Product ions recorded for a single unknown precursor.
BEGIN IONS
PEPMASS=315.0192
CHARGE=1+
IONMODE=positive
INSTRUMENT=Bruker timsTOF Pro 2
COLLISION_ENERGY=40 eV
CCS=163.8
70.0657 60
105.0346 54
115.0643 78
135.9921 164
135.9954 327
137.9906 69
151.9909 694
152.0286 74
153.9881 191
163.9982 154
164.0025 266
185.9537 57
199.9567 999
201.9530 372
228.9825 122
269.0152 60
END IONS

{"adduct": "[M+H]+", "formula": "C12H11ClN2O4S", "smiles": "N#Cc1cc(Cl)ccc1S(=O)(=O)N(CC=C)CC(=O)O"}
